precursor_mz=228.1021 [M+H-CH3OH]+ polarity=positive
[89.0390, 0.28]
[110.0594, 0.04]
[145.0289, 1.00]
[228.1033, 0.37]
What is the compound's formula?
C15H17NO3
Anyone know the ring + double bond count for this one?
8
Contained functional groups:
amide; methoxy; benzene ring; piperidine; furan
Structural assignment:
O(C)C1CCCN(C(=O)c2cc3ccccc3o2)C1
Instrument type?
Bruker timsTOF Pro 2
Energy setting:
20/40/60 eV combined
CCS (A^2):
147.8
